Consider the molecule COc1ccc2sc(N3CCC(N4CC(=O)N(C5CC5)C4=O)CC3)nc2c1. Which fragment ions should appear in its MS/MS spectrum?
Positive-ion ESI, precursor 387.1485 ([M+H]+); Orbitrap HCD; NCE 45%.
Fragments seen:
179.0816 = 6
193.0430 = 100
207.1130 = 4
219.0589 = 15
247.0901 = 50
387.1484 = 21
